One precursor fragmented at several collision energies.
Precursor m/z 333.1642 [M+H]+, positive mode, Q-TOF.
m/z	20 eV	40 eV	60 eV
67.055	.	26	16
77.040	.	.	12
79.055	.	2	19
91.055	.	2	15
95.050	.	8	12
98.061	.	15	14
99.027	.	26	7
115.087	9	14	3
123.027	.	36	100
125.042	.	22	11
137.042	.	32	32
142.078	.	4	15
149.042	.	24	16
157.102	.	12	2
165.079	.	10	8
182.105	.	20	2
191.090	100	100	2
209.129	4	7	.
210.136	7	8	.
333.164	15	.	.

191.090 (C12H15S+) dominates at low energy and 123.027 (C7H7S+) at high energy.
Question: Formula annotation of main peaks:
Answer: 191.090 C12H15S+; 182.105 C9H14N2O2+; 165.079 C9H11NO2+; 149.042 C9H9S+; 137.042 C8H9S+; 125.042 C7H9S+; 123.027 C7H7S+; 115.087 C5H11N2O+
Question: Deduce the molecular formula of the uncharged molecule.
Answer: C18H24N2O2S
Question: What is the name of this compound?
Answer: 1-[(4-methylphenyl)sulfanyl]-N-(6-oxopiperidin-3-yl)cyclopentane-1-carboxamide
Question: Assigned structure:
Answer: c1cc(C)ccc1SC1(C(=O)NC2CCC(=O)NC2)CCCC1
